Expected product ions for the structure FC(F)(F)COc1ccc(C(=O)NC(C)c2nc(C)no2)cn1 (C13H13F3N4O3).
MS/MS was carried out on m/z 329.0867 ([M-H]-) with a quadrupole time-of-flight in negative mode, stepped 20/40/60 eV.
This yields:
S above 30% of base peak: 219.0391 / 245.0546 / 288.0608
M 5-30%: 99.0059 / 111.0209 / 147.0201 / 161.0358 / 162.0435 / 176.0333 / 218.0439 / 270.0501 / 329.0871
W below 5%: 68.9968 / 76.0206 / 261.0498
Collision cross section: 179.1
